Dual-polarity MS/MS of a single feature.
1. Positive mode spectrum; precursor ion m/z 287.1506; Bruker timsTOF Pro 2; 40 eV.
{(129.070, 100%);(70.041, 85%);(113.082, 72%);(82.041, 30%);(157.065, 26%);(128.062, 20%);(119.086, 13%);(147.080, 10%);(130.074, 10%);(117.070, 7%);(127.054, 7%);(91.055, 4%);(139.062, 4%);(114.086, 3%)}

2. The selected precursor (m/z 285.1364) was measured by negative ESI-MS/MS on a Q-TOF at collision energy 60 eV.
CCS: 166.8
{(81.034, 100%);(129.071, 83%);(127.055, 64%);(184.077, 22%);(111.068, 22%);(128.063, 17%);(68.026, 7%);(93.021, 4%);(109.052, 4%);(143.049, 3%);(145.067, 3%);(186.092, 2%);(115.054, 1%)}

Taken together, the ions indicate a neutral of 286.1433 from 287.1506 as [M+H]+; 286.1437 from 285.1364 as [M-H]-.
Question: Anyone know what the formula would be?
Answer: C15H18N4O2
Question: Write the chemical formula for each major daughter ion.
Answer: from the [M+H]+ precursor, 157.065 C11H9O+; 129.070 C10H9+; 113.082 C4H9N4+; 82.041 C3H4N3+; 70.041 C2H4N3+
Question: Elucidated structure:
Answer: CN(Cc1nnc[nH]1)C(=O)C1(O)CCc2ccccc2C1
Question: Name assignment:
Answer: 2-hydroxy-N-methyl-N-[(4H-1,2,4-triazol-3-yl)methyl]-1,2,3,4-tetrahydronaphthalene-2-carboxamide
